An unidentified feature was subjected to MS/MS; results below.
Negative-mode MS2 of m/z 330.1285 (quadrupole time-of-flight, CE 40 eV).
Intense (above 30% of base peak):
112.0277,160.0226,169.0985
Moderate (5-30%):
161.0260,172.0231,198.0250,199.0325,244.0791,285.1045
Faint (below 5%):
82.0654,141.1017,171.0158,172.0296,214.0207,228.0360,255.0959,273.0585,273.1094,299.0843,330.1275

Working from [M-H]-: M = 330.1285 + 1.0073 = 331.1358 Da.
The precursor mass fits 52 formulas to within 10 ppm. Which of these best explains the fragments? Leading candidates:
C17H21N3O2S +1.0 ppm, 100%
C14H19F2N3O4 +4.3 ppm, 96%
C10H24ClFN5O2P +5.3 ppm, 93%
C10H18FN9OS +5.7 ppm, 99%
Formula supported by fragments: C17H21N3O2S, +1.0 ppm, RDBE 9.
Explaining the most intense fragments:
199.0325 C11H7N2S-, loss of C6H13NO2
198.0250 C11H6N2S-, loss of C6H14NO2
169.0985 C8H13N2O2-, loss of C9H7NS
160.0226 C9H6NS-, loss of C8H14N2O2
112.0277 C4H4N2O2-, loss of C13H16NS
Substructure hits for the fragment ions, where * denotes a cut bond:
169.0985 *C(=O)NC(CC(C)C)C(=O)NC
160.0226 *c1ccc(-c2cscn2)cc1
112.0277 *C(=O)NC(*)C(=O)NC
Our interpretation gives N,4-dimethyl-2-{[4-(1,3-thiazol-4-yl)phenyl]formamido}pentanamide (C17H21N3O2S): n1cscc1-c1ccc(C(=O)NC(CC(C)C)C(=O)NC)cc1
